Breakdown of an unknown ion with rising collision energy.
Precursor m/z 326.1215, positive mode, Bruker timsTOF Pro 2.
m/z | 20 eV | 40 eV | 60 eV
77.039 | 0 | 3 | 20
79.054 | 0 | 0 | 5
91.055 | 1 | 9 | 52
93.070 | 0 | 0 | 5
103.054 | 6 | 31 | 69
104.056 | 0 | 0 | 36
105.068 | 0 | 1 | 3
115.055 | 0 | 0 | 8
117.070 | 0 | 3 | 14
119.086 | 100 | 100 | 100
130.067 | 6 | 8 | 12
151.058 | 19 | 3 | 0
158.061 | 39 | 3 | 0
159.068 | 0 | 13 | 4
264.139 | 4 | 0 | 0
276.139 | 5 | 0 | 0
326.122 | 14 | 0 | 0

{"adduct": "[M+H]+", "fragments": "159.068 C10H9NO+; 158.061 C10H8NO+; 151.058 C9H11S+; 130.067 C9H8N+; 119.086 C9H11+; 117.070 C9H9+; 103.054 C8H7+; 91.055 C7H7+", "formula": "C19H19NO2S", "smiles": "Cc1cc(C)cc(CS(=O)Cc2coc(-c3ccccc3)n2)c1"}
